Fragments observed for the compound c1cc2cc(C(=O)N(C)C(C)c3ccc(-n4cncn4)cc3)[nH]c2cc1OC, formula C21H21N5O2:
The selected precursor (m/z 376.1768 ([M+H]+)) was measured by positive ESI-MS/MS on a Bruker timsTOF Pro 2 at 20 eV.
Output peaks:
**+++, 30-100%** 172.0876 [C10H10N3+] 376.1779 [C21H22N5O2+]
**++, 5-30%** 148.0761 [C9H10NO+] 174.0560 [C10H8NO2+] 203.1294 [C11H15N4+] 205.0977 [C11H13N2O2+]
CCS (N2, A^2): 205.2
